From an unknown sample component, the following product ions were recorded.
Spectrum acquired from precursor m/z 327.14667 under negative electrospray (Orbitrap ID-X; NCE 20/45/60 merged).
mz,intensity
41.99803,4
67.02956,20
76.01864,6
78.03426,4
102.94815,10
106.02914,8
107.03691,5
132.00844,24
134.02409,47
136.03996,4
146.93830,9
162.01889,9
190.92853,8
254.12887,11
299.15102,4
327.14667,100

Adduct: [M-H]-
Formula: C17H20N4O3
Smiles: O=C(Nc1ccc2c(c1)OCO2)N1CCC(Cn2cccn2)CC1
